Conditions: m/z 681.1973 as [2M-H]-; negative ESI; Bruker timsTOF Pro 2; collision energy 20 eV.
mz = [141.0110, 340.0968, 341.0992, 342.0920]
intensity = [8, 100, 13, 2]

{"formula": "C16H20ClNO5", "fragments": "340.0968 C16H19ClNO5-, 141.0110 C7H6ClO-", "smiles": "Cc1cc(Cl)ccc1OCC(=O)N(CC(=O)O)C1CCOCC1"}
